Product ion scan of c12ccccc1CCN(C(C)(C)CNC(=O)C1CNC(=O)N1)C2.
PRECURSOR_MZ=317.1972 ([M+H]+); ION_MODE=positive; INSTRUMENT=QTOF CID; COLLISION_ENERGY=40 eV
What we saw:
mz,intensity,formula
184.1084,11,C8H14N3O2+
155.0818,85,C7H11N2O2+
139.0863,6,C7H11N2O+
134.0966,100,C9H12N+
117.0703,11,C9H9+
113.0346,3,C4H5N2O2+
105.0700,15,C8H9+
101.0347,9,C3H5N2O2+
100.0753,4,C5H10NO+
85.0396,50,C3H5N2O+
82.0654,3,C5H8N+
72.0808,32,C4H10N+
